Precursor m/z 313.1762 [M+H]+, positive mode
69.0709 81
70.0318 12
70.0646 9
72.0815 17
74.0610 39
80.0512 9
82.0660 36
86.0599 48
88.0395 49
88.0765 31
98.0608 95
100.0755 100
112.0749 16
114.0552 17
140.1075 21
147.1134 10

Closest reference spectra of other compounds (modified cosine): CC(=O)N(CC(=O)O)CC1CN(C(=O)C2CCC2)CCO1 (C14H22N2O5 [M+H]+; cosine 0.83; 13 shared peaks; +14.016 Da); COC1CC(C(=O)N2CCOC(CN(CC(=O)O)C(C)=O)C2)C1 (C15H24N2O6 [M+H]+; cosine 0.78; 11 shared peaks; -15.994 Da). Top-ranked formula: C15H24N2O5. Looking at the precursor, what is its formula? C15H25N2O5+. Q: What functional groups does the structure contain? carboxylic acid; amide; morpholine. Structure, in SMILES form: CC(=O)N(CC(=O)O)CC1CN(C(=O)C2CC(C)C2)CCO1. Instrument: Bruker timsTOF Pro 2. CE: 60 eV. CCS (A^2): 171.3.
